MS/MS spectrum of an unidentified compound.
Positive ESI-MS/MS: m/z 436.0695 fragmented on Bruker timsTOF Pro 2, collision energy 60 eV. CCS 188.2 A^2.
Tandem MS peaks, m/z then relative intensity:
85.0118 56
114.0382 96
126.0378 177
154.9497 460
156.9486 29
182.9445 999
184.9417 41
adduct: [M+H]+
neutral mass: 435.0616
precursor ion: C19H23BrN3O2S+
fragments: 182.9445 C7H4BrO+, 154.9497 C6H4Br+, 126.0378 C6H8NS+, 114.0382 C5H8NS+
formula: C19H22BrN3O2S
rdbe: 10
groups: amide, benzene ring, piperidine, thiazole, aryl bromide
smiles: Cc1nc(CCNC(=O)C2CCN(C(=O)c3ccc(Br)cc3)CC2)cs1
